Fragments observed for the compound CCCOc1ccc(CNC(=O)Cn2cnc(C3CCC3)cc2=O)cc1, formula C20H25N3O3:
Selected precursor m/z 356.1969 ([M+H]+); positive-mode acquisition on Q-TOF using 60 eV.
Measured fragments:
77.039	94 <C6H5+>
79.055	23 <C6H7+>
96.045	94
107.050	999 <C7H7O+>
123.056	115 <C6H7N2O+>
CCS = 202.0
